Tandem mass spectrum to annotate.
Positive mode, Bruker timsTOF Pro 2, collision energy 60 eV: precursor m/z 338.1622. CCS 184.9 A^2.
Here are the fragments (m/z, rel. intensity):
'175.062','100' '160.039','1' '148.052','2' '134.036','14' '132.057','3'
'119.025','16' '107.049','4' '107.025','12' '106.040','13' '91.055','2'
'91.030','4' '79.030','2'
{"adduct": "[M+H]+", "formula": "C18H19N5O2", "smiles": "Cc1nc2ccc(NC(=O)N3CCCC3c3ccc(O)cc3)cn2n1", "name": "2-(4-hydroxyphenyl)-N-{2-methyl-[1,2,4]triazolo[1,5-a]pyridin-6-yl}pyrrolidine-1-carboxamide"}
